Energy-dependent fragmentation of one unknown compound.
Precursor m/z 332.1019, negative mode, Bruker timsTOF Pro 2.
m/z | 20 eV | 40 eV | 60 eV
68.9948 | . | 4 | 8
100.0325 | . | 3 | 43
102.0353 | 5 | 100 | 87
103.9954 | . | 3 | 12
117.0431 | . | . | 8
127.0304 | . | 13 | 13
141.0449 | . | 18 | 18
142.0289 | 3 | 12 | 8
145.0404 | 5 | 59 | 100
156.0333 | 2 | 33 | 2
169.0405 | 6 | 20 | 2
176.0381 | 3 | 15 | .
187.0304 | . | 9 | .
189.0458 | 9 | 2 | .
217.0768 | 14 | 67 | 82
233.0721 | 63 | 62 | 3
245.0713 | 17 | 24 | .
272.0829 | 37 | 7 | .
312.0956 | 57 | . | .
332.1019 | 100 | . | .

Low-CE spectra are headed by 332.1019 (C17H13F3N3O-); high-CE spectra are headed by 145.0404 (C8H5N2O-).
ADDUCT	[M-H]-
FRAGMENTS	312.0956 C17H12F2N3O-, 272.0829 C17H10N3O-, 245.0713 C16H9N2O-, 233.0721 C15H9N2O-, 217.0768 C15H9N2-, 145.0404 C8H5N2O-, 142.0289 C9H4NO-, 141.0449 C9H5N2-
FORMULA	C17H14F3N3O
SMILES	N#Cc1ccccc1CNc1ccccc1C(=O)NCC(F)(F)F
